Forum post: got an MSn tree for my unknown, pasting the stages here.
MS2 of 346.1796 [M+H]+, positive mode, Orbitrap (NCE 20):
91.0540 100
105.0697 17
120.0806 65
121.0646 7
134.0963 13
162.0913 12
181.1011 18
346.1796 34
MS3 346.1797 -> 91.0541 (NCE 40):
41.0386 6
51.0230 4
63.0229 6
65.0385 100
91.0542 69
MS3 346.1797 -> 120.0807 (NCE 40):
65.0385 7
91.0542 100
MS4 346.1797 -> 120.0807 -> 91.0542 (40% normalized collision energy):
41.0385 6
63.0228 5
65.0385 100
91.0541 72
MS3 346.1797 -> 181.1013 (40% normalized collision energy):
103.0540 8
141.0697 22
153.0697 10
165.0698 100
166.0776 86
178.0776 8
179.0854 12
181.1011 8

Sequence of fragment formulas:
C23H24NO2+ -(C16H17NO2)-> C7H7+
C23H24NO2+ -(C15H14O2)-> C8H10N+ -(CH3N)-> C7H7+
C23H24NO2+ -(C9H11NO2)-> C14H13+
formula	C23H23NO2
name	N,N-dibenzyl-2-phenoxypropanamide
smiles	CC(Oc1ccccc1)C(=O)N(Cc1ccccc1)Cc1ccccc1
